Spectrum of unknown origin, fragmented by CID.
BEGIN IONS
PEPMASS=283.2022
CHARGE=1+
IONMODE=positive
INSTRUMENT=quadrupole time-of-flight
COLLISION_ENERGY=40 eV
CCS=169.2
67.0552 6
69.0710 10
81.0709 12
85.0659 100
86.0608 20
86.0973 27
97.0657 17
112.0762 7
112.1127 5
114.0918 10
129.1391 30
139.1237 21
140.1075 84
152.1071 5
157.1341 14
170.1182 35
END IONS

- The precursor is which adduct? [M+H]+
- Formula, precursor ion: C15H27N2O3+
- Single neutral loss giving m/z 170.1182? C6H11NO
- What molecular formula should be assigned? C15H26N2O3
- Equivalents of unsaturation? 4
- Structure, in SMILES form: CCCC1(C)C(=O)NCCN1C(=O)CC1CCCCO1
